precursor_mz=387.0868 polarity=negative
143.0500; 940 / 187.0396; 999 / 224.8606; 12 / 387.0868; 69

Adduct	[M-H]-
Candidate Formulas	C16H25Cl2F2O2P (+0.9 ppm), C23H16O6 (-1.6 ppm), C12H9F5N10 (+2.3 ppm), C14H15F3N6O2S (+3.0 ppm); 90 CHNOPSFCl formulas within 5 ppm
Formula	C23H16O6
Fragments	187.0396 C11H7O3-, 143.0500 C10H7O-
Class	Naphthalenecarboxylic acids and derivatives
Name	Pamoic acid
Smiles	O=C(O)c1cc2ccccc2c(Cc2c(O)c(C(=O)O)cc3ccccc23)c1O
Instrument	Orbitrap ID-X
Collision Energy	merged NCE 15/20/60
